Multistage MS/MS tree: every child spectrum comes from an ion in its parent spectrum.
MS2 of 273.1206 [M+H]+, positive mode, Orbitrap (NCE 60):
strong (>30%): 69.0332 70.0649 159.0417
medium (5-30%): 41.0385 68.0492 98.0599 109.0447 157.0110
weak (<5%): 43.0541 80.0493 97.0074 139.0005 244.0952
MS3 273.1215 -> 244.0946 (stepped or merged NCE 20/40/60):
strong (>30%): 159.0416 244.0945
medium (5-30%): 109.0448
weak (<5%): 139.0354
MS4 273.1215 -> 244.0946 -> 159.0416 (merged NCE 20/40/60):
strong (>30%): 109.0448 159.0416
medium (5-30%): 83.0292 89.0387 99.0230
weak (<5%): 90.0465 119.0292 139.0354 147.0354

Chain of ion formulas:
C13H16F3N2O+ -(CH3N)-> C12H13F3NO+ -(C4H7NO)-> C8H6F3+
Chemical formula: C13H15F3N2O. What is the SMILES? O=C(NCc1cccc(C(F)(F)F)c1)C1CCNC1.
